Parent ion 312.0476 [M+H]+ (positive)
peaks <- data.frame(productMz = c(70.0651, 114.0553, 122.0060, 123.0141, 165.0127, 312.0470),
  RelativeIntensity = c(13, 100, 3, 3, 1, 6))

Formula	C12H13N3O3S2
Fragments	114.0553 C5H8NO2+, 70.0651 C4H8N+
Smiles	Cc1ccsc1-c1nnc(SCCN2CCOC2=O)o1
Instrument	Bruker timsTOF Pro 2
Collision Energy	stepped 20/40/60 eV
Ccs	167.9
